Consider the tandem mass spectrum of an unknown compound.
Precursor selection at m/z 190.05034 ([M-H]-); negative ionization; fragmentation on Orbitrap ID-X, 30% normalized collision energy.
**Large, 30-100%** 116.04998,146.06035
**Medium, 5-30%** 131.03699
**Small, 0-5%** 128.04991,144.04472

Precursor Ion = C10H8NO3-
Formula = C10H9NO3
Groups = carboxylic acid; lactam; benzene ring
Smiles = O=C(O)CN1C(=O)Cc2ccccc21
